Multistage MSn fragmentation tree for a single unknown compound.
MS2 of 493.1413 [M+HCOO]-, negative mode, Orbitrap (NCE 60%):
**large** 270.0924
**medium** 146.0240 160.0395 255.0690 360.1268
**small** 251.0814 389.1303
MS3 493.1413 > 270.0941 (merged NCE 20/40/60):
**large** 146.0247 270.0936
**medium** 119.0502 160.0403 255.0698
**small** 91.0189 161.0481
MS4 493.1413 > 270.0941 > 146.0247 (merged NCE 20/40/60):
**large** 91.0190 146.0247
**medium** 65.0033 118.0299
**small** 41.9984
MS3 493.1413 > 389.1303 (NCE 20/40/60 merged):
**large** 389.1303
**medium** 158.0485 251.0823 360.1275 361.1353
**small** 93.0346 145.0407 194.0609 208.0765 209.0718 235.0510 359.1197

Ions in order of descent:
C26H22FN2O7- -(C10H9NO5)-> C16H13FNO2- -(C8H9F)-> C8H4NO2-
C26H22FN2O7- -(C3H4O4)-> C23H18FN2O3-
{"formula": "C25H21FN2O5", "smiles": "N(C(=O)COc1cccc2c1CCN(Cc1ccc(F)cc1)C2=O)c1ccc2c(c1)OCO2"}
